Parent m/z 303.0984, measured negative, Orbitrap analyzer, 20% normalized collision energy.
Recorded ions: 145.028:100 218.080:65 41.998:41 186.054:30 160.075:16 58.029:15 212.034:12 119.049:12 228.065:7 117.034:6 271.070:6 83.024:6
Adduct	[M-H]-
Formula	C15H16N2O5
Precursor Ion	C15H15N2O5-
Rdbe	9
Name	(Chimeric precursor selection)
Smiles	COC(=O)C1C2c3ccccc3OC1(C)NC(=O)N2C(C)=O
